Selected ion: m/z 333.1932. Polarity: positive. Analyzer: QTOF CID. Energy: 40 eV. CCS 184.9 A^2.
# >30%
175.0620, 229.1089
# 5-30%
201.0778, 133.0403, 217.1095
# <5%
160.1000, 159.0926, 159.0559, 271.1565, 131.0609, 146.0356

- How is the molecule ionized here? [M+H]+
- Based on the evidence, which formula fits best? C17H24N4O3
- Structure, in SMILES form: CC(C)c1noc(-c2ccnc(N3CCC(OCCO)CC3)c2)n1
